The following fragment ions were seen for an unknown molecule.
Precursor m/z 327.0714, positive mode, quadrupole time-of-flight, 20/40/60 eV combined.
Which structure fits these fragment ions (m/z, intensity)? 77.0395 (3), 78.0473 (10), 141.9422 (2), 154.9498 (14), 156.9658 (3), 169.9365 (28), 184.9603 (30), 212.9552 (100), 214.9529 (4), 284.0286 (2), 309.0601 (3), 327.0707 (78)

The [M+H]+ assignment implies a neutral mass of 327.0714 - 1.0073 = 326.0641 Da.
The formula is C14H19BrN2O2 (+3.5 ppm, RDBE 6).
Fragment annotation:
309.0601 C14H18BrN2O+, loss of water (H2O)
212.9552 C8H6BrO2+, loss of C6H14N2
184.9603 C7H6BrO+, loss of C7H14N2O
169.9365 C6H3BrO+, loss of C8H17N2O
156.9658 C6H6Br+, loss of C8H14N2O2
154.9498 C6H4Br+, loss of C8H16N2O2
78.0473 C6H6+, loss of C8H14BrN2O2
Final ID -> CNCC1CCN(C(=O)c2cc(OC)ccc2Br)C1 | C14H19BrN2O2
